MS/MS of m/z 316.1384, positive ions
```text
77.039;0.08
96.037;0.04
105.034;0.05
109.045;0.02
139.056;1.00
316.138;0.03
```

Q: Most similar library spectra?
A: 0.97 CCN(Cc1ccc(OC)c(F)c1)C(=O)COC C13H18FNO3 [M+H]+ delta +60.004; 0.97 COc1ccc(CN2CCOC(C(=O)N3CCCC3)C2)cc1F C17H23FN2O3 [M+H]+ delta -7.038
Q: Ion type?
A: [M+H]+
Q: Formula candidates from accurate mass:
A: C15H22FNO3S (+2.2 ppm), C18H21NO2S (+5.8 ppm), C14H25Cl2F2N (-6.6 ppm); 37 CHNOPSFCl formulas within 10 ppm
Q: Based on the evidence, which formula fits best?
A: C15H22FNO3S
Q: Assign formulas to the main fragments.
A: 139.056 C8H8FO+; 105.034 C7H5O+; 96.037 C6H5F+; 77.039 C6H5+
Q: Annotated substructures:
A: sulfone; methoxy; tertiary amine; benzene ring; aryl fluoride
Q: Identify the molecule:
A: N-[(3-fluoro-4-methoxyphenyl)methyl]-2-methanesulfonyl-N-methylcyclopentan-1-amine
Q: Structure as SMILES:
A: COc1ccc(CN(C)C2CCCC2S(C)(=O)=O)cc1F
Q: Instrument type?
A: Bruker timsTOF Pro 2
Q: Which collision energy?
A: 20/40/60 eV combined
Q: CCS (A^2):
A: 168.6
